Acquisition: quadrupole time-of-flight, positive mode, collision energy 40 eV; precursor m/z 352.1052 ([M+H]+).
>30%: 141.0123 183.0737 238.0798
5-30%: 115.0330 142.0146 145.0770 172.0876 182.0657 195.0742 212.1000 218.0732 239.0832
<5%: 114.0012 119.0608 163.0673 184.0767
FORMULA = C15H15F2N5OS
SMILES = c1ccc2nc(CCNC(=O)Nc3nc(C)cs3)n(C(F)F)c2c1
NAME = 1-{2-[1-(difluoromethyl)-1H-1,3-benzodiazol-2-yl]ethyl}-3-(4-methyl-1,3-thiazol-2-yl)urea
